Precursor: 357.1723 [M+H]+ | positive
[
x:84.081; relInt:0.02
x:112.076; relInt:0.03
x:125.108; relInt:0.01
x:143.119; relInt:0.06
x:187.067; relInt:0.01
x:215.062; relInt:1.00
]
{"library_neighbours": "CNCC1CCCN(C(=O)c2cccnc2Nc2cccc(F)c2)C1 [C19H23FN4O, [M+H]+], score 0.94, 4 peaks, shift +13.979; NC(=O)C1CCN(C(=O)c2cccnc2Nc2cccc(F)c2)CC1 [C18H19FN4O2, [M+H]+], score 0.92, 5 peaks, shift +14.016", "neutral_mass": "356.1649", "formula": "C19H21FN4O2", "rdbe": "11", "groups": "amide; aniline nitrogen; benzene ring; pyridine; pyrrolidine; aryl fluoride", "smiles": "n1cccc(C(=O)N2CCC(C)(C(=O)NC)C2)c1Nc1cccc(F)c1", "instrument": "Bruker timsTOF Pro 2", "collision_energy": "40 eV", "ccs": "184.5"}
